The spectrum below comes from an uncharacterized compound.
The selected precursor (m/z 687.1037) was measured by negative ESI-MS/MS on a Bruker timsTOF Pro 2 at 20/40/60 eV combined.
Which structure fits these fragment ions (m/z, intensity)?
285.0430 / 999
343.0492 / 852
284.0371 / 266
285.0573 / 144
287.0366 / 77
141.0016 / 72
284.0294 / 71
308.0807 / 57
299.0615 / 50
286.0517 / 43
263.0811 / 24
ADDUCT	[2M-H]-
FORMULA	C17H13ClN2O4
SMILES	C(C#N)c1ccc(C(=O)Nc2ccc(OCC(=O)O)c(Cl)c2)cc1
